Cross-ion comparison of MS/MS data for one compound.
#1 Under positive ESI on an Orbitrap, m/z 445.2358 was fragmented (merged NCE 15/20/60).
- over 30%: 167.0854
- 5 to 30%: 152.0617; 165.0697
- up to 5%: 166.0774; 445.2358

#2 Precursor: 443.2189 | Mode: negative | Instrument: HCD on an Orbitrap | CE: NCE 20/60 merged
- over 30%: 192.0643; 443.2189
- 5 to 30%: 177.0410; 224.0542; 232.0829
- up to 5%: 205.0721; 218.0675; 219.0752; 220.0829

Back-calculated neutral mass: 444.2285 from 445.2358 as [M+H]+, 444.2262 from 443.2189 as [M-H]-.
Assigned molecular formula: C25H28N6O2. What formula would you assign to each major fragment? from the [M+H]+ precursor, 167.0854 C13H11+, 166.0774 C13H10+, 165.0697 C13H9+. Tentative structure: Cn1c(=O)c2[nH]c(CN3CCN(C(c4ccccc4)c4ccccc4)CC3)nc2n(C)c1=O.
